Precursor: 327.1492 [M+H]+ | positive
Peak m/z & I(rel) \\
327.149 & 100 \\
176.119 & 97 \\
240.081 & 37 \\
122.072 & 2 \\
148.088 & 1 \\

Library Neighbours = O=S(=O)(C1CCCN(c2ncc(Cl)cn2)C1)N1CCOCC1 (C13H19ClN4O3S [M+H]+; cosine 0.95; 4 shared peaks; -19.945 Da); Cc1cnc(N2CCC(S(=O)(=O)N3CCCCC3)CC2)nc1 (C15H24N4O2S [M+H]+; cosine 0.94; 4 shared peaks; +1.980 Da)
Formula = C14H22N4O3S
Smiles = Cc1ccnc(N2CCCC(S(=O)(=O)N3CCOCC3)C2)n1
Name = 4-{[1-(4-methylpyrimidin-2-yl)piperidin-3-yl]sulfonyl}morpholine
Instrument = Bruker timsTOF Pro 2
Collision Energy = 20 eV
Ccs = 169.9
